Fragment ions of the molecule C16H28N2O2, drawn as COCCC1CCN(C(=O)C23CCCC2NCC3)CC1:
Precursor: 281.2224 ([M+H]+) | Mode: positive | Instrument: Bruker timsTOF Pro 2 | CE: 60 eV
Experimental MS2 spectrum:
large (above 30% of base peak): 82.066, 110.097
medium (5-30%): 77.040, 81.071, 93.071, 112.113
small (below 5%): 79.056, 80.051, 83.086, 91.055, 108.082, 144.139
Ion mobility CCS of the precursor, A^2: 174.1
